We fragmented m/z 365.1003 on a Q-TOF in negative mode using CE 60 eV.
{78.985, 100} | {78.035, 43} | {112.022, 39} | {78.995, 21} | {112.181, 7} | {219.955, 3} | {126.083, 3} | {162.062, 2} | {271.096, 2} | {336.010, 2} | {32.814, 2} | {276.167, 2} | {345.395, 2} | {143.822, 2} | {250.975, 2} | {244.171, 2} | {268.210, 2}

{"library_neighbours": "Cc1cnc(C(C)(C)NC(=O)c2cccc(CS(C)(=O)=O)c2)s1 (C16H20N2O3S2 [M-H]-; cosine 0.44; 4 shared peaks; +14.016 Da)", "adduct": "[M-H]-", "formula": "C17H22N2O3S2", "smiles": "Cc1ccc(S(C)(=O)=O)cc1C(=O)NC(C)(C)c1nc(C)c(C)s1"}
